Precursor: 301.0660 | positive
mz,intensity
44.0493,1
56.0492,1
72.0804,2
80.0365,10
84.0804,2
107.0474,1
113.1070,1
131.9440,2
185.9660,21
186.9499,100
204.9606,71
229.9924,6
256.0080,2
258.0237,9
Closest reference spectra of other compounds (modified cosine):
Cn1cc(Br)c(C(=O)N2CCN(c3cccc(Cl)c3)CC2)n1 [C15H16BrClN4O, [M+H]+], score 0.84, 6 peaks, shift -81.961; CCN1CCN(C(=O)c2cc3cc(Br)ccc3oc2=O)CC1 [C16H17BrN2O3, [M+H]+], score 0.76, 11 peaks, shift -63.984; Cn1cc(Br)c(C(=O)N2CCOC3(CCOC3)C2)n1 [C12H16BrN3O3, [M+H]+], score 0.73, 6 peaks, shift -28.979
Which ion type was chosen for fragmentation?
[M+H]+
Exact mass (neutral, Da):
300.0586
Assigned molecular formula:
C11H17BrN4O
Write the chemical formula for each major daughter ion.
186.9499 C5H4BrN2O+; 185.9660 C5H5BrN3+; 80.0365 C4H4N2+
List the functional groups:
amide, tertiary amine, piperazine, pyrazole, aryl bromide
Inferred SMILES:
CCN1CCN(C(=O)c2nn(C)cc2Br)CC1
Instrument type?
Orbitrap ID-X
Collision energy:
NCE 60
